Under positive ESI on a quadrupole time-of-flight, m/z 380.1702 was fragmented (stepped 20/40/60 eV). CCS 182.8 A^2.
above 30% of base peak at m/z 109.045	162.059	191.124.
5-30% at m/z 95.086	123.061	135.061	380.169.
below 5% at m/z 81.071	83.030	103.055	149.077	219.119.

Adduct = [M+H]+
Neutral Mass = 379.1617
Formula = C20H26FNO3S
Fragments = 191.124 C13H16F+; 162.059 C6H12NO2S+; 135.061 C9H8F+; 123.061 C8H8F+; 109.045 C7H6F+; 103.055 C8H7+; 95.086 C7H11+; 81.071 C6H9+
Smiles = C1CCCCC1(Cc1cccc(F)c1)C(=O)N1CC2CCS(=O)(=O)C2C1
